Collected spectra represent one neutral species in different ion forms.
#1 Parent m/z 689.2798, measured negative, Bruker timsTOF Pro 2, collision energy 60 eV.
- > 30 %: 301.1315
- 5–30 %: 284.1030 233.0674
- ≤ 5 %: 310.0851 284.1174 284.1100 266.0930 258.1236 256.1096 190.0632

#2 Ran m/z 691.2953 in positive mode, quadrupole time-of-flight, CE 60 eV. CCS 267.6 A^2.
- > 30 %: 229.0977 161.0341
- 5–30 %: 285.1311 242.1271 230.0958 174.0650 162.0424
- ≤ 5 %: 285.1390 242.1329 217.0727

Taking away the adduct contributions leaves 345.1435 from 689.2798 as [2M-H]-, 345.1440 from 691.2953 as [2M+H]+.
- Neutral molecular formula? C16H19N5O4
- Top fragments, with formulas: from the [2M+H]+ precursor, 242.1271 C14H16N3O+, 229.0977 C13H13N2O2+, 174.0650 C9H8N3O+, 161.0341 C8H5N2O2+
- Structure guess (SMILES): C(NC(=O)c1ccc2c(c1)[nH]c(=O)n2C1CCCC1)(C(N)=O)C(N)=O
